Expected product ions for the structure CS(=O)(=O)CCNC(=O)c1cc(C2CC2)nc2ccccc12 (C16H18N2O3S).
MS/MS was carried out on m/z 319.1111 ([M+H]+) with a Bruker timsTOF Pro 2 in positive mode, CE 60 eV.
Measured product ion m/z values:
mass: [154.065, 157.089, 167.073, 168.081, 182.097, 183.105, 196.113, 211.123]
RelativeIntensity: [192, 77, 310, 444, 563, 1000, 467, 96]
CCS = 173.1
